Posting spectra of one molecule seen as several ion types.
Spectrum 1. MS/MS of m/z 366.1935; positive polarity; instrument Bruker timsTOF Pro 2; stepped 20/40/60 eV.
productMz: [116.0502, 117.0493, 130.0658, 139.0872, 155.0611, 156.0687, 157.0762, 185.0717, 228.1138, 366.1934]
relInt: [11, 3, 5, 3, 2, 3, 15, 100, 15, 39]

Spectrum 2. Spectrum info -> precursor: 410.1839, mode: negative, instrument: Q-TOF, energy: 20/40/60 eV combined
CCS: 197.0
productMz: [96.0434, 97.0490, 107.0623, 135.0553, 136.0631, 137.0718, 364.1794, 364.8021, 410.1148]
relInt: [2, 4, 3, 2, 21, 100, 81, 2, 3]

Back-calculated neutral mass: 365.1862 from 366.1935 as [M+H]+, 365.1857 from 410.1839 as [M+HCOO]-.
{"formula": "C20H23N5O2", "fragments": "from the [M+H]+ precursor, 228.1138 C13H14N3O+, 185.0717 C11H9N2O+, 157.0762 C10H9N2+, 130.0658 C9H8N+, 116.0502 C8H6N+", "smiles": "Cc1n[nH]c(C)c1C1COCCN1C(=O)c1ccc(-n2nccc2C)cc1"}
